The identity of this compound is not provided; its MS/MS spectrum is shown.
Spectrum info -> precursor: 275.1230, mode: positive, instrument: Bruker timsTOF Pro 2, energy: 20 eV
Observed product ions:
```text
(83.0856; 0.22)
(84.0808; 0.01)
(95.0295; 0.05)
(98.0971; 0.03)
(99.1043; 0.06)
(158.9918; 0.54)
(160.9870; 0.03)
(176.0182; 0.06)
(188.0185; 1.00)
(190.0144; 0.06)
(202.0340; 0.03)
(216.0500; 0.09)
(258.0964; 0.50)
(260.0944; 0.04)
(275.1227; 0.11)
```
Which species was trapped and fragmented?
[M+H]+
Identify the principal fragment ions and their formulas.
258.0964 C12H17FNO2S+, 188.0185 C7H7FNO2S+, 158.9918 C6H4FO2S+
Chemical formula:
C12H19FN2O2S
Canonical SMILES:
CCC(N)(CC)CNS(=O)(=O)c1ccc(F)cc1
